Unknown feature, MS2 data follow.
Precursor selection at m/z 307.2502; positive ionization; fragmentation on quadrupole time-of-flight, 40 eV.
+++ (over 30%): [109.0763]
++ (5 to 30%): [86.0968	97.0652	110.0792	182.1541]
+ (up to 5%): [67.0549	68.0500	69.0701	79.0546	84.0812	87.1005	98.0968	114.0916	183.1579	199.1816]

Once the [M+H]+ adduct is accounted for, M = 307.2502 - 1.0073 = 306.2429 Da.
7 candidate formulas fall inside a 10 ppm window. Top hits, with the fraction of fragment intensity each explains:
C14H31FN4O2 -0.6 ppm, 14%
C15H35N2O2P -2.3 ppm, 14%
C17H30N4O +3.1 ppm, 95%
C10H27FN10 +8.2 ppm, 33%
Under C17H30N4O, m/z 199.1816 reads as C11H23N2O+; under C10H27FN10 it has no valid formula.
Going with C17H30N4O here - most fragments fit it, +3.1 ppm off, RDBE 5.
Interpreting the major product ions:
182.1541 C11H20NO+, loss of C6H11N3
109.0763 C6H9N2+, loss of C11H22N2O
97.0652 C6H9O+, loss of C11H22N4
86.0968 C5H12N+, loss of C12H19N3O
Bond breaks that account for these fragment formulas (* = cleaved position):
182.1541 *CC1(N2CCCCC2)CCOCC1
109.0763 *Cc1c(C)n[nH]c1C
97.0652 *CC1(*)CCOCC1
86.0968 *N1CCCCC1
Record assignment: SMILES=Cc1n[nH]c(C)c1CNCC1(N2CCCCC2)CCOCC1; formula=C17H30N4O
